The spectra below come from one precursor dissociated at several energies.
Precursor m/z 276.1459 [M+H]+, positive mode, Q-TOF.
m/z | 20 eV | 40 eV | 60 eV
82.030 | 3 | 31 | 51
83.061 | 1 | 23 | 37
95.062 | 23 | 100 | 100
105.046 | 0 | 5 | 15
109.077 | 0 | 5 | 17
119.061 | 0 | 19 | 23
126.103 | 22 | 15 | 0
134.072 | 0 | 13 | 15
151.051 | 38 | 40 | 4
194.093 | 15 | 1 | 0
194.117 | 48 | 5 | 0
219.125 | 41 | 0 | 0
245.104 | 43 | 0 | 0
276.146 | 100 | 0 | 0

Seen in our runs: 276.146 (C13H18N5O2+) tops the low-energy scan, 95.062 (C5H7N2+) tops the high-energy scan.
FRAGMENTS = 245.104 C12H13N4O2+; 219.125 C11H15N4O+; 194.093 C9H12N3O2+; 151.051 C7H7N2O2+; 134.072 C7H8N3+; 126.103 C6H12N3+; 119.061 C7H7N2+; 109.077 C6H9N2+
FORMULA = C13H17N5O2
SMILES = CN1C(=O)CC(NCc2ccno2)C1c1ccnn1C
NAME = (4R,5R)-1-methyl-5-(1-methyl-1H-pyrazol-5-yl)-4-{[(1,2-oxazol-5-yl)methyl]amino}pyrrolidin-2-one
